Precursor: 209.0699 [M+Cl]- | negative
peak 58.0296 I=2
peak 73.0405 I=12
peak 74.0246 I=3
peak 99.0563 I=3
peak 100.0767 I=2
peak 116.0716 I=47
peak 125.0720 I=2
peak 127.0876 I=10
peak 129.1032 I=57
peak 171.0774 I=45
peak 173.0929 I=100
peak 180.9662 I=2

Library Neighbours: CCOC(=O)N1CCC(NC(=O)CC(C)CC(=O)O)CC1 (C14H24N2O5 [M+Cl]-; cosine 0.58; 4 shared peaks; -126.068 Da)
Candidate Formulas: C7H14N2O3 (+0.3 ppm)
Formula: C7H14N2O3
Diagnostic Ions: 74.0246 = glycinate
Smiles: CC(C)C(NC(=O)CN)C(=O)O
Name: Glycyl-L-valine
Instrument: Orbitrap ID-X, MSn scans merged into one pseudo-MS2
Collision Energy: merged NCE 15/20/40/60
